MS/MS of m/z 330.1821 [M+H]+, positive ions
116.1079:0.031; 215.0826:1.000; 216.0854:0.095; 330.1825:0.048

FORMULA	C18H23N3O3
FRAGMENTS	215.0826 C12H11N2O2+, 116.1079 C6H14NO+
SMILES	CC1CN(Cc2c[nH]nc2-c2ccc3c(c2)OCCO3)CCCO1
INSTRUMENT	Bruker timsTOF Pro 2
COLLISION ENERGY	20 eV
CCS	173.2
